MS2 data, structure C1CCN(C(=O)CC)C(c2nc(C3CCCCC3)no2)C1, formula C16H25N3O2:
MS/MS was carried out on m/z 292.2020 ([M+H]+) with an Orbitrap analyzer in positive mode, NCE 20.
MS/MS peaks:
84.0805 = 97 = C5H10N+, 125.1070 = 5 = C7H13N2+, 140.1068 = 100 = C8H14NO+, 168.1019 = 6, 236.1758 = 7 = C13H22N3O+, 292.2023 = 8 = C16H26N3O2+
